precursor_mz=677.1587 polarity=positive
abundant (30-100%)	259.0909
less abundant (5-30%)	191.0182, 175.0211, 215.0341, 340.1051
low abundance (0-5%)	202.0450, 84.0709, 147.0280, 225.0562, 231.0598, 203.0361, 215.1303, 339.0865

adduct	[2M+H]+
neutral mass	338.0759
formula	C15H18N2O3S2
fragments	259.0909 C14H15N2OS+, 231.0598 C12H11N2OS+, 175.0211 C10H7OS+
smiles	CS(=O)(=O)Cc1c(C(=O)N2CCC(N)C2)sc2ccccc12
instrument	Bruker timsTOF Pro 2
collision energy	60 eV
ccs	247.6
